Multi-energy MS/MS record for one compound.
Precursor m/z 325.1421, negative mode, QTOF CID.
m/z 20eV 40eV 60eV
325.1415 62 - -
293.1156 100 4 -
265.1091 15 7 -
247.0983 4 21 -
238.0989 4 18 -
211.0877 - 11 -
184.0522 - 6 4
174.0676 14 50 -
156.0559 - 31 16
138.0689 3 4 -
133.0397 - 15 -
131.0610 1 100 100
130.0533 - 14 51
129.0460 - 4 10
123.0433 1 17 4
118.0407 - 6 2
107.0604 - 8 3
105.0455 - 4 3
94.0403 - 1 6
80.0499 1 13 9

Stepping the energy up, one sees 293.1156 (C15H13N6O-) lose its lead to 131.0610 (C8H7N2-).
ADDUCT	[M-H]-
FRAGMENTS	293.1156 C15H13N6O-, 238.0989 C14H12N3O-, 211.0877 C13H11N2O-, 174.0676 C9H8N3O-, 156.0559 C9H6N3-, 133.0397 C7H5N2O-, 131.0610 C8H7N2-, 130.0533 C8H6N2-
FORMULA	C16H18N6O2
SMILES	COC1CN(C(=O)c2cc(C)cc3c[nH]nc23)CC1c1c[nH]nn1
